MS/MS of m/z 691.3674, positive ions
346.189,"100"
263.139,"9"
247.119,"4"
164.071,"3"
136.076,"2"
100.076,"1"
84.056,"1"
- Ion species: [2M+H]+
- What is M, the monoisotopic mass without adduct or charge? 345.1801
- From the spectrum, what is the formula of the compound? C17H23N5O3
- Exercise: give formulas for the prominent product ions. 346.189 C17H24N5O3+, 263.139 C14H19N2O3+
- Report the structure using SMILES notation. c1(C(=O)N2CC(OC)CC2c2nncn2C)noc2c1CCCCC2
- Instrument: Bruker timsTOF Pro 2
- Energy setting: 20/40/60 eV combined
- Collision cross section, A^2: 257.3
